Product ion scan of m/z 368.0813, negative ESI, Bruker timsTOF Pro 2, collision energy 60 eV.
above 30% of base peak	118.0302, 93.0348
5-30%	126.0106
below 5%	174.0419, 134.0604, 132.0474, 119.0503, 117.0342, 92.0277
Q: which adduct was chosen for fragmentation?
[M-H]-
exact_mass_neutral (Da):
369.0880
Precursor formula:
C19H15ClN3O3-
Dominant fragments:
134.0604 C8H8NO-; 126.0106 C6H5ClN-; 118.0302 C7H4NO-
Give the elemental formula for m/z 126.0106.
C6H5ClN-
Neutral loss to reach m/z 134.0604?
C11H7ClN2O2
Neutral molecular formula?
C19H16ClN3O3
Anyone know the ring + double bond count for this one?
13
Key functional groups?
amide, lactam, benzene ring, aryl chloride
Write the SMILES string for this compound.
O=C(Cc1noc2ccccc12)NC1CCN(c2ccc(Cl)cc2)C1=O
